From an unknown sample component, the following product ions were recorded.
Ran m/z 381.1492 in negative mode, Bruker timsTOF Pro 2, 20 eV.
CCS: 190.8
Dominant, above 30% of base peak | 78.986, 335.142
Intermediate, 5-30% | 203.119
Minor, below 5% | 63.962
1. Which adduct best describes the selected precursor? [M+HCOO]-
2. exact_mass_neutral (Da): 336.1508
3. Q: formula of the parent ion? C18H25N2O5S-
4. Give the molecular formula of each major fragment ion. 335.142 C17H23N2O3S-, 203.119 C12H15N2O-, 78.986 CH3O2S-
5. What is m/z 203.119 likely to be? C12H15N2O-
6. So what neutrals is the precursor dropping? CH2O2 (formic acid from the adduct) to 335.142
7. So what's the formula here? C17H24N2O3S
8. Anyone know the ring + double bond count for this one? 7
9. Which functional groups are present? sulfone, urea, benzene ring, pyrrolidine
10. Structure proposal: C1CC(C)c2ccccc2C1NC(=O)N1CCC(S(C)(=O)=O)C1
